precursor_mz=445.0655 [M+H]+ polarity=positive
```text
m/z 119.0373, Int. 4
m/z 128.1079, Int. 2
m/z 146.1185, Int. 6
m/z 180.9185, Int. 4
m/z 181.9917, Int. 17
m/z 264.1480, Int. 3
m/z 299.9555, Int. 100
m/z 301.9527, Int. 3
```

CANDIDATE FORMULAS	C18H21ClN2O5S2 (+0.4 ppm), C16H13Cl2F3N8 (-2.3 ppm), C19H8N8O6 (+3.5 ppm), C14H14ClF5N6OS (+5.3 ppm), C16H10ClFN10O3 (-6.2 ppm); 393 CHNOPSFCl formulas within 10 ppm
FORMULA	C18H21ClN2O5S2
SMILES	O=C(c1ccc(NS(=O)(=O)c2ccc(Cl)s2)cc1)N1CC(CO)C(CCO)C1
INSTRUMENT	Bruker timsTOF Pro 2
COLLISION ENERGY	40 eV
CCS	206.9
